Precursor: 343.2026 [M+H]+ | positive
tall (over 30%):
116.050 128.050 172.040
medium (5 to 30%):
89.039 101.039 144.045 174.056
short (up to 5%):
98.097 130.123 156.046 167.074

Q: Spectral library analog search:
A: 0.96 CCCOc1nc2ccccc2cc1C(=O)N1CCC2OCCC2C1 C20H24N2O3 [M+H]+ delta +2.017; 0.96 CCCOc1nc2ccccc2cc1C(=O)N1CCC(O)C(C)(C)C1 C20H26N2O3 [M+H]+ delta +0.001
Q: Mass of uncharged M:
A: 342.1943
Q: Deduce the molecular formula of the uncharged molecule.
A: C20H26N2O3
Q: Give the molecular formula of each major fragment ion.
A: 174.056 C10H8NO2+; 172.040 C10H6NO2+; 156.046 C10H6NO+; 144.045 C9H6NO+; 128.050 C9H6N+; 116.050 C8H6N+
Q: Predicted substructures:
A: amide, methoxy, benzene ring, pyridine, piperidine
Q: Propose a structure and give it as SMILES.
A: CCCOc1nc2ccccc2cc1C(=O)N1CCCC(COC)C1
Q: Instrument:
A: Bruker timsTOF Pro 2
Q: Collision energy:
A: 60 eV
Q: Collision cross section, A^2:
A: 183.2
